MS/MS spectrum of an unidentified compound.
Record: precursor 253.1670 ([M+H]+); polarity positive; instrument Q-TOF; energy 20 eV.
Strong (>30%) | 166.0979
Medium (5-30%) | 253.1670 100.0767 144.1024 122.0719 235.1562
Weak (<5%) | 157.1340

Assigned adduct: [M+H]+. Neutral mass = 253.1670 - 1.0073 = 252.1597 Da.
My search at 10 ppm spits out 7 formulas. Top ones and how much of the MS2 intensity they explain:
C9H21FN4O3 -0.2 ppm, 18%
C10H25N2O3P -2.2 ppm, 100%
C11H25ClN2O2 -2.9 ppm, 86%
C12H20N4O2 +4.4 ppm, 100%
C7H21ClN8 +7.7 ppm, 79%
Coverage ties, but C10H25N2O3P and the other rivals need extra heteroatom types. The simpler C12H20N4O2 is right (+4.4 ppm; RDBE 5).
Assign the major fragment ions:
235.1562 C12H19N4O+, loss of water (H2O)
166.0979 C8H12N3O+, loss of morpholine (C4H9NO)
144.1024 C7H14NO2+, loss of C5H7N3
122.0719 C6H8N3+, loss of C6H13NO2
100.0767 C5H10NO+, loss of C7H11N3O; methylene-morpholinium
Observed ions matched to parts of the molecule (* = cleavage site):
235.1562 *C(CN1CCOCC1)CN(C)c1cnccn1
166.0979 *CC(O)CN(C)c1cnccn1
144.1024 *CC(O)CN1CCOCC1
122.0719 *CN(C)c1cnccn1
Solution: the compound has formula C12H20N4O2 and SMILES CN(CC(O)CN1CCOCC1)c1cnccn1.
